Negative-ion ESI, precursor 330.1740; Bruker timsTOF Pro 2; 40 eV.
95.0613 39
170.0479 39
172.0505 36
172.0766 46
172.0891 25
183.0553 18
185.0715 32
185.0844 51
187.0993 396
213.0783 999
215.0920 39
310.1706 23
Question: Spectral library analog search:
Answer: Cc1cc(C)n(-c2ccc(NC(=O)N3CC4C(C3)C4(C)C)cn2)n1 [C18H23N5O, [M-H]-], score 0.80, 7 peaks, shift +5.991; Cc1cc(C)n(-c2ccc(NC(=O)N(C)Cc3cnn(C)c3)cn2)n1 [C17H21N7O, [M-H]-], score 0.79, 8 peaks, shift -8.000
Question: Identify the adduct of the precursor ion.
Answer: [M-H]-
Question: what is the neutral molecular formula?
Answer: C17H22FN5O
Question: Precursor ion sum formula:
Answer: C17H21FN5O-
Question: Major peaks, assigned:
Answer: 215.0920 C11H11N4O-, 213.0783 C11H9N4O-, 187.0993 C10H11N4-, 172.0505 C9H6N3O-, 95.0613 C5H7N2-
Question: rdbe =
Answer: 9
Question: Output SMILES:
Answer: Cc1cc(C)n(-c2ccc(NC(=O)N3CCCC(C)(F)C3)cn2)n1
